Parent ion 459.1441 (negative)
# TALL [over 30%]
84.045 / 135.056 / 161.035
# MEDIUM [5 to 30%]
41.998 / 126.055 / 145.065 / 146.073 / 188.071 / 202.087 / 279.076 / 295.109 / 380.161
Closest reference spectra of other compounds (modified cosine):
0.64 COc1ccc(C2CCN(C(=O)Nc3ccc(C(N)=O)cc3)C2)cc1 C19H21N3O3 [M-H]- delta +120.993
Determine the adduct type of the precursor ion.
[M+Cl]-
Neutral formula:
C22H24N4O5
For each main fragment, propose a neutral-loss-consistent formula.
161.035 C8H5N2O2-, 135.056 C7H7N2O-, 126.055 C6H8NO2-, 84.045 C4H6NO-, 41.998 CNO-
Determine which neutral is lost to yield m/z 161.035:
C14H19ClN2O3
What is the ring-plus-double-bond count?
13
Canonical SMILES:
COc1ccc(C2C(C(=O)Nc3cccc(C(=O)NC(N)=O)c3)CCC(=O)N2C)cc1
Instrument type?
Orbitrap ID-X
Energy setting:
NCE 60
